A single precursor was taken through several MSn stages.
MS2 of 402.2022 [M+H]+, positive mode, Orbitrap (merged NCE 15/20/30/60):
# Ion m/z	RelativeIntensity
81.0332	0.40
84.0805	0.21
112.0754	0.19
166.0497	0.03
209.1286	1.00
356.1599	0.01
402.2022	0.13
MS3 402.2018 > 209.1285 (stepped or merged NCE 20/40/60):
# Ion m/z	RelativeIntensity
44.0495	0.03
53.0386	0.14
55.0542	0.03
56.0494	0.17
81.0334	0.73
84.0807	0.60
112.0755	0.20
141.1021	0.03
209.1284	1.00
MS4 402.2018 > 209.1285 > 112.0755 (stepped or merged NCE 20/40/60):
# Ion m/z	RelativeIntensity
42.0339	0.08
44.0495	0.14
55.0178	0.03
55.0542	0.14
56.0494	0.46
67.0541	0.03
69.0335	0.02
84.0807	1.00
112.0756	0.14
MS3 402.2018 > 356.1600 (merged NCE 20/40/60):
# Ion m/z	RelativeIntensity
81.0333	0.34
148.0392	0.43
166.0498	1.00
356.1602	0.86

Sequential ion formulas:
C21H28N3O5+ -(C10H11NO3)-> C11H17N2O2+ -(C5H7NO)-> C6H10NO+
C21H28N3O5+ -(C2H6O)-> C19H22N3O4+
Which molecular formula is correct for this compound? C21H27N3O5. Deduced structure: CCOC(=O)c1c(C)[nH]c(C(=O)N2CCCC(C(=O)NCc3ccco3)C2)c1C. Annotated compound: ETHYL 5-(3-{[(FURAN-2-YL)METHYL]CARBAMOYL}PIPERIDINE-1-CARBONYL)-2,4-DIMETHYL-1H-PYRROLE-3-CARBOXYLATE.
